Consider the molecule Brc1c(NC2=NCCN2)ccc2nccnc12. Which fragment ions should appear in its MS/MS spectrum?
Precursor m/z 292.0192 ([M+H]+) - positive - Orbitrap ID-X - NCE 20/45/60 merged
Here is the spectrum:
<mass_to_charge>44.049 144.056 156.056 158.071 170.058 170.071 171.066 212.093 213.101 248.977 249.997 292.019</mass_to_charge>
<intensity>18 4 7 7 3 6 7 56 5 11 5 100</intensity>
<ann>"C2H6N+" "C8H6N3+" "" "" "C9H6N4+" "" "C9H7N4+" "C11H10N5+" "C11H11N5+" "C9H6BrN4+" "" "C11H11BrN5+"</ann>
